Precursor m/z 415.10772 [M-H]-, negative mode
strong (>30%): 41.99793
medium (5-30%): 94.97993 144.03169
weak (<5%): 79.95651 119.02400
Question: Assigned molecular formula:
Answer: C19H20N4O5S
Question: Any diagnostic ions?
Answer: 41.99793 = cyanate
Question: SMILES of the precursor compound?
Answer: COc1ccccc1CNC(=O)c1nnc(-c2ccc(S(=O)(=O)N(C)C)cc2)o1
Question: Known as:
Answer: 5-[4-(DIMETHYLSULFAMOYL)PHENYL]-N-[(2-METHOXYPHENYL)METHYL]-1,3,4-OXADIAZOLE-2-CARBOXAMIDE
Question: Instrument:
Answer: Orbitrap ID-X
Question: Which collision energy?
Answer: NCE 60%
